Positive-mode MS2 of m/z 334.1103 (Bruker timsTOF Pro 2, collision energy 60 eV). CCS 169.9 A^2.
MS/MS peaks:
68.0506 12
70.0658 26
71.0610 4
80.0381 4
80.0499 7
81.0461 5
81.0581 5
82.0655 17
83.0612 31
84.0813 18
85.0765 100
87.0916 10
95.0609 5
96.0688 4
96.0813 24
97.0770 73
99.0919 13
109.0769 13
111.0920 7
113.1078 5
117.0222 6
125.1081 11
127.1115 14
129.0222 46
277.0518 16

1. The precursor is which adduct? [M+H]+
2. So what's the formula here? C12H20ClN5O2S
3. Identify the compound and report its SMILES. Cn1ncc(Cl)c1S(=O)(=O)N1CCN(C2CCNC2)CC1
